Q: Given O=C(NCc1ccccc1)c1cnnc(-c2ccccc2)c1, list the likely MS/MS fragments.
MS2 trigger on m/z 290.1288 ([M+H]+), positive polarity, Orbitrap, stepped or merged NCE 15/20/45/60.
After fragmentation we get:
strong (>30%): 290.129 [C18H16N3O+] 91.054 [C7H7+]
medium (5-30%): 157.076 [C10H9N2+] 130.065 185.071 [C11H9N2O+] 54.034 156.068 [C10H8N2+]
weak (<5%): 128.049 158.060 103.054 65.038 117.057 [C8H7N+]
